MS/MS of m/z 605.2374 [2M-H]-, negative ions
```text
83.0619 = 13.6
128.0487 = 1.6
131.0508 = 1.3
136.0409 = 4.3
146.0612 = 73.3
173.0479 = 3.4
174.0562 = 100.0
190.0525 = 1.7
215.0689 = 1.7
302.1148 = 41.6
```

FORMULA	C15H17N3O4
FRAGMENTS	302.1148 C15H16N3O4-; 174.0562 C10H8NO2-; 146.0612 C9H8NO-; 136.0409 C7H6NO2-; 83.0619 C4H7N2-
SMILES	CC(C)c1noc(CCC(=O)Nc2cccc(C(=O)O)c2)n1
NAME	3-{3-[3-(propan-2-yl)-1,2,4-oxadiazol-5-yl]propanamido}benzoic acid
INSTRUMENT	Bruker timsTOF Pro 2
COLLISION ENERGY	60 eV
CCS	248.5
